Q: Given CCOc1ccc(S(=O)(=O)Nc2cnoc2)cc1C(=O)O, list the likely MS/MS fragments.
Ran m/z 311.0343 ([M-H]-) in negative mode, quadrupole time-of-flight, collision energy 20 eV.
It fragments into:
93.0346 [3] "C6H5O-" | 120.0455 [8]
121.0299 [3] "C7H5O2-" | 121.0660 [5] "C8H9O-"
139.9938 [9] "C6H4O2S-" | 141.0021 [38] "C6H5O2S-"
145.0413 [19] | 147.0563 [3]
148.0406 [9] | 155.9883 [3] "C6H4O3S-"
156.9965 [13] "C6H5O3S-" | 167.0179 [3] "C8H7O2S-"
168.9968 [26] "C7H5O3S-" | 175.0516 [46]
185.0282 [100] "C8H9O3S-" | 188.0593 [9]
223.0183 [15] "C9H7N2O3S-" | 229.0179 [64] "C9H9O5S-"
239.0133 [19] "C9H7N2O4S-" | 252.0217 [10] "C10H8N2O4S-"
CCS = 168.0
